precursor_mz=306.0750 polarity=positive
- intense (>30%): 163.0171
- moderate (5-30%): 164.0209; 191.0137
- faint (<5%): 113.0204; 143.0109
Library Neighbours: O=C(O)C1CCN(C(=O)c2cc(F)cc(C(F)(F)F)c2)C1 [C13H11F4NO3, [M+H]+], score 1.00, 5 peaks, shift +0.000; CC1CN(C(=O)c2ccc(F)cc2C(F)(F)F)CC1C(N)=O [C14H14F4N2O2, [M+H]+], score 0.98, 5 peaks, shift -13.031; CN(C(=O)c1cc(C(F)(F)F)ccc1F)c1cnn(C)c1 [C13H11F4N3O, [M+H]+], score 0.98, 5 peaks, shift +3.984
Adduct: [M+H]+
Formula: C13H11F4NO3
Fragments: 191.0137 C10H4FO3+, 163.0171 C7H3F4+, 143.0109 C7H2F3+
Smiles: O=C(O)C1CCCN1C(=O)c1cc(F)cc(C(F)(F)F)c1
Name: 1-[3-fluoro-5-(trifluoromethyl)benzoyl]pyrrolidine-2-carboxylic acid
Instrument: Bruker timsTOF Pro 2
Collision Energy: 60 eV
Ccs: 162.5
